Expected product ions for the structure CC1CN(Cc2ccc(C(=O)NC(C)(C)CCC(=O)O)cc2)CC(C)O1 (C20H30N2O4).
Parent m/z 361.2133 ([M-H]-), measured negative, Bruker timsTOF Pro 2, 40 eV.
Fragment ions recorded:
# m/z, rel_int, assignment
204.1397, 1.00, C13H18NO-
247.1454, 0.13, C14H19N2O2-
283.1829, 0.06, C18H23N2O-
299.2136, 0.05, C19H27N2O-
317.2245, 0.81, C19H29N2O2-
361.2134, 0.09, C20H29N2O4-
CCS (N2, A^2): 205.8
